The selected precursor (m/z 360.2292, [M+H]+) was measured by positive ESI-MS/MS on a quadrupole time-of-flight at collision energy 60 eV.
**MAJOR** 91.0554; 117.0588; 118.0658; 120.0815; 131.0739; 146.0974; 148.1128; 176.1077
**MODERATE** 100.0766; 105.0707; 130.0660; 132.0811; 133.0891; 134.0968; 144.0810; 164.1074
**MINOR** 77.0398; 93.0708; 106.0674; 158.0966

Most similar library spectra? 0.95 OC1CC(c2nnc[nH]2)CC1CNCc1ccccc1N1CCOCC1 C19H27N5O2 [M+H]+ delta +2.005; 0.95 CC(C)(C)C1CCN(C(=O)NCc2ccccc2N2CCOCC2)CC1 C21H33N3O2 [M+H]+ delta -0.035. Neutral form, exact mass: 359.2209. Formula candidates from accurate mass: C20H29N3O3 (+2.9 ppm), C14H31F2N3O5 (-3.5 ppm), C17H30F5NO (-7.9 ppm), C25H29NO (-8.3 ppm); 27 CHNOPSFCl formulas within 10 ppm. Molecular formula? C20H29N3O3. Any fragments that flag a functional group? 91.0554 = benzyl/tropylium. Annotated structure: CC1(C2CC2)CN(C(=O)NCc2ccccc2N2CCOCC2)CCO1. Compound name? 2-cyclopropyl-2-methyl-N-{[2-(morpholin-4-yl)phenyl]methyl}morpholine-4-carboxamide.
